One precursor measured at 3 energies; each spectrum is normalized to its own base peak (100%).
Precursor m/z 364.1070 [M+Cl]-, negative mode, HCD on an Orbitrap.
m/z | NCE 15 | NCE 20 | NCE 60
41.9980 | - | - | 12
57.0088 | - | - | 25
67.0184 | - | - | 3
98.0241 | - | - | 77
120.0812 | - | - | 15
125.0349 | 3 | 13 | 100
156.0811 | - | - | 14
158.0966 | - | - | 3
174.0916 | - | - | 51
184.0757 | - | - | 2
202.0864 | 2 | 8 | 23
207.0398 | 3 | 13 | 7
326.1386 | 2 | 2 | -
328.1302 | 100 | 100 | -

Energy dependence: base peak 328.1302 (C17H18N3O4-) at low CE -> 125.0349 (C5H5N2O2-) at high CE.
Which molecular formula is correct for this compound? C17H19N3O4. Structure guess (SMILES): Cc1ccc(NC(=O)CCC(=O)NNC(=O)c2ccco2)c(C)c1.
